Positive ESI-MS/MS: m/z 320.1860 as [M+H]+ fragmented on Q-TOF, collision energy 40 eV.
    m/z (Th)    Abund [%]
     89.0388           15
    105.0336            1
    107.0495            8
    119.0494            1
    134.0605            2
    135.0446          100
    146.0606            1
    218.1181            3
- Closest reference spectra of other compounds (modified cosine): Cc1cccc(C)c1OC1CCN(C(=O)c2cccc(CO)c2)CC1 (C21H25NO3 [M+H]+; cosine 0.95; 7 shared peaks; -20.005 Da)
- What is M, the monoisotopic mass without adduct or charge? 319.1784
- what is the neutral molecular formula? C18H25NO4
- Major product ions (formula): 135.0446 C8H7O2+, 107.0495 C7H7O+, 89.0388 C7H5+
- SMILES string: O=C(c1cccc(CO)c1)N1CCC(OCC2CCCO2)CC1
